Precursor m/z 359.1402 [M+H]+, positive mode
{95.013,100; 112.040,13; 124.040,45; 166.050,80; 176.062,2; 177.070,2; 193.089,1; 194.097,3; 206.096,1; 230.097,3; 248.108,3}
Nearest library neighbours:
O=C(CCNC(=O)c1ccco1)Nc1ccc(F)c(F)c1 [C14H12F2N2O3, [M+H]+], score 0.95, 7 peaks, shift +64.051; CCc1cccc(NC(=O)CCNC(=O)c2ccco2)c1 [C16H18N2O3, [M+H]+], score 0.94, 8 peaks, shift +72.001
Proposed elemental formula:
C22H18N2O3
Assign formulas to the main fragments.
248.108 C17H14NO+, 166.050 C8H8NO3+, 124.040 C6H6NO2+, 112.040 C5H6NO2+, 95.013 C5H3O2+
Inferred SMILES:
O=C(CCNC(=O)c1ccco1)Nc1cccc(C#Cc2ccccc2)c1
Instrument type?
Bruker timsTOF Pro 2
Collision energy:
stepped 20/40/60 eV
CCS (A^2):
202.0
